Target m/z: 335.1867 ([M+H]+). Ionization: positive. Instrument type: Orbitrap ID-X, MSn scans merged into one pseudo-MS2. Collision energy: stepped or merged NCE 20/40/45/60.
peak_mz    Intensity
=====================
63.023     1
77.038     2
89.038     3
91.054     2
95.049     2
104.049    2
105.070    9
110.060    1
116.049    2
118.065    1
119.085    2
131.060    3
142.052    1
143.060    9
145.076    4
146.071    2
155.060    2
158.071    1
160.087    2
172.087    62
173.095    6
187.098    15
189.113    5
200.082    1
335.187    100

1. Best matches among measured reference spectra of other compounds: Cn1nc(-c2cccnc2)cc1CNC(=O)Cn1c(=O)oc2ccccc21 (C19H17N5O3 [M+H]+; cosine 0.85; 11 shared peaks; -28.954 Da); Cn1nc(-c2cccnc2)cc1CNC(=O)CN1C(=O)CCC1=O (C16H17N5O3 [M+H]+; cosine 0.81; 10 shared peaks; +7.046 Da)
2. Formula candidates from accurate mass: C20H22N4O (+0.2 ppm), C12H23F5N4O (+0.7 ppm), C14H27ClF4N2 (-1.4 ppm), C8H25F2N8O2P (-3.6 ppm), C17H28F2O2S (+4.8 ppm); 17 CHNOPSFCl formulas within 5 ppm
3. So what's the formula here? C20H22N4O
4. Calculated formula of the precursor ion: C20H23N4O+
5. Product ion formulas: 187.098 C10H11N4+; 172.087 C10H10N3+; 105.070 C8H9+
6. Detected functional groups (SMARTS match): amide; benzene ring; pyridine; pyrazole
7. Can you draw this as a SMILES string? Cc1ccccc1CCC(=O)NCc1ccc(-c2cnn(C)c2)nc1
